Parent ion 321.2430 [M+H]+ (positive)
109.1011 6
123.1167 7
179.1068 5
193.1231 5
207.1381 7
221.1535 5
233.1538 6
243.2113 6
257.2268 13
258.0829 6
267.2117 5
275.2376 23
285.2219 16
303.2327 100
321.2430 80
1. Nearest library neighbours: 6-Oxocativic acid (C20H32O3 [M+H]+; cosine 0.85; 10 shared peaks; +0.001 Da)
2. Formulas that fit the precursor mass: C13H32N6OS (-0.3 ppm), C20H32O3 (+1.8 ppm), C18H34F2S (+2.5 ppm); 5 CHNOPSFCl formulas within 5 ppm
3. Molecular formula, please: C20H32O3
4. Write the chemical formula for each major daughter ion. 303.2327 C20H31O2+, 285.2219 C20H29O+, 275.2376 C19H31O+
5. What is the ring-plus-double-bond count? 5
6. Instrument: Orbitrap ID-X
7. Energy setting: 20% (normalized)
